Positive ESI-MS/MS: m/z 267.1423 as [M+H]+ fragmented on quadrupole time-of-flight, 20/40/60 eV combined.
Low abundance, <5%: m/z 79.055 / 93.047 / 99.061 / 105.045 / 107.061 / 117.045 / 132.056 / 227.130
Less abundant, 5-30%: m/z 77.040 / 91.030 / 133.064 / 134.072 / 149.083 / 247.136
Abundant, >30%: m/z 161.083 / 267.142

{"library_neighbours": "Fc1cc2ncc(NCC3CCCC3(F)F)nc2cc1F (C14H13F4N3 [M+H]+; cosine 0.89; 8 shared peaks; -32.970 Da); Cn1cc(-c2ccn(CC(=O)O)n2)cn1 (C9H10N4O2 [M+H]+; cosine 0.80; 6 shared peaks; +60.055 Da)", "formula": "C13H16F2N4", "precursor_ion": "C13H17F2N4+", "fragments": "247.136 C13H16FN4+, 161.083 C8H9N4+, 134.072 C7H8N3+", "rdbe": "7", "smiles": "Cc1nnc(NCC2CCCC2(F)F)c(C#N)c1C"}
